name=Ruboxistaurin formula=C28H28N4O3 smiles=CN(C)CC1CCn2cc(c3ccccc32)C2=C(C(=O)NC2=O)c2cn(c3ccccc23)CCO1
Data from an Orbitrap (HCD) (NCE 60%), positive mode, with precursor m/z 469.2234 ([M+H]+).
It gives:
m/e	int	assignment
42.034	4	C2H4N+
58.065	100	C3H8N+
82.065	6
83.073	2
84.080	22
98.096	18
118.065	4
289.098	4
307.123	2
